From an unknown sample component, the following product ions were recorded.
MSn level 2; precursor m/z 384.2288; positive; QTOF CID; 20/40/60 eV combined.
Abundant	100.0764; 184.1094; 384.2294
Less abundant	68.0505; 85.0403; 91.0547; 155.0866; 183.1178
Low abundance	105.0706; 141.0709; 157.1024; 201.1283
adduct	[M+H]+
formula	C22H29N3O3
smiles	COC1CC(c2nnc(C)o2)N(C(=O)CC2CCC(c3ccccc3)CC2)C1
